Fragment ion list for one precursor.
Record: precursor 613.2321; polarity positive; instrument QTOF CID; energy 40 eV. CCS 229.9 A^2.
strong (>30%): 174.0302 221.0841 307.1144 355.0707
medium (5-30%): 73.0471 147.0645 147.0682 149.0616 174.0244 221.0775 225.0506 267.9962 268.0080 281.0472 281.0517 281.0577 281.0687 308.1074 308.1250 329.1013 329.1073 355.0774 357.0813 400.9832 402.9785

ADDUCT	[2M+H]+
FRAGMENTS	174.0302 C8H4N3O2+
FORMULA	C14H15FN4O3
RDBE	9
GROUPS	amide; benzene ring; aryl fluoride
NAME	N-(carbamoylmethyl)-3-[3-(4-fluorophenyl)-1,2,4-oxadiazol-5-yl]-N-methylpropanamide
SMILES	c1cc(-c2noc(CCC(=O)N(C)CC(N)=O)n2)ccc1F
